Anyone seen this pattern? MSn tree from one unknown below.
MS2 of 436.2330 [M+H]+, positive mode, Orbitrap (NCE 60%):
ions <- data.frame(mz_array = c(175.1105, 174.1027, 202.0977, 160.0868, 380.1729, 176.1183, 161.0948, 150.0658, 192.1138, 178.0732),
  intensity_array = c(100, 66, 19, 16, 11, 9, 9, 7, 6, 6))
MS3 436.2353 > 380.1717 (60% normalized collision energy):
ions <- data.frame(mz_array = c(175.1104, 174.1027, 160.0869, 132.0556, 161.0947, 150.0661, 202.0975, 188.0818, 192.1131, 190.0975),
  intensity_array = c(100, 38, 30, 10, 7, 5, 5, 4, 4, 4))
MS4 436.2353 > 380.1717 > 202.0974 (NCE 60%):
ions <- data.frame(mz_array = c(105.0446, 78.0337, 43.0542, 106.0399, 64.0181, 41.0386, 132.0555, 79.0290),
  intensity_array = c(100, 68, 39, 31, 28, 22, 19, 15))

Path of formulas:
C24H30N5O3+ -(C4H8)-> C20H22N5O3+ -(C9H10N2O2)-> C11H12N3O+
{"formula": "C24H29N5O3", "smiles": "O1CC(=O)N(C)c2ccc(NC(=O)c3cc(C(C)C)nc4c3c(C)nn4C(C)(C)C)cc21"}
